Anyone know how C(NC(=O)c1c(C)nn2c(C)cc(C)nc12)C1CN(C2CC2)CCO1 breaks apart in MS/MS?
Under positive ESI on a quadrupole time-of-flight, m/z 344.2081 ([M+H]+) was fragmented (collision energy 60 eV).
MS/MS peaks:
s (> 30 %): [188.0826 [C10H10N3O+]]
m (5–30 %): [160.0878 [C9H10N3+] / 134.0747 / 133.0767 [C8H9N2+] / 107.0612 [C6H7N2+]]
w (≤ 5 %): [93.0454 [C5H5N2+]]
CCS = 182.7
